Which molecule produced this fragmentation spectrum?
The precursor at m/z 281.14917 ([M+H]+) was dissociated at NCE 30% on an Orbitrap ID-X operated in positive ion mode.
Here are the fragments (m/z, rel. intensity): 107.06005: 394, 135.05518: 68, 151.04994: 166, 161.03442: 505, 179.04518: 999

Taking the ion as [M+H]+, the neutral mass is 281.14917 - 1.0073 = 280.1419 Da.
Mass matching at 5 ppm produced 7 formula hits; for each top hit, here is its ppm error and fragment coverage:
C12H22F2N2OS -0.7 ppm, 47%
C14H20N2O4 -1.5 ppm, 76%
C9H21ClN6O2 +1.6 ppm, 47%
C8H21N6O3P +2.2 ppm, 0%
C15H21FN2S +3.4 ppm, 18%
Selected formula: C14H20N2O4 (error -1.5 ppm, RDBE 6).
Breaking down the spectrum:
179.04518 C8H7N2O3+, loss of C6H14O
161.03442 C8H5N2O2+, loss of C6H16O2
151.04994 C7H7N2O2+, loss of C7H14O2
135.05518 C7H7N2O+, loss of C7H14O3
107.06005 C6H7N2+, loss of C8H14O4
Substructures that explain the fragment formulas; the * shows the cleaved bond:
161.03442 *C(=O)NC(C(*)=O)c1ccncc1
107.06005 *NC(*)c1ccncc1
Candidate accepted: CCOC(=O)C(NC(=O)OC(C)(C)C)c1ccncc1, C14H20N2O4.
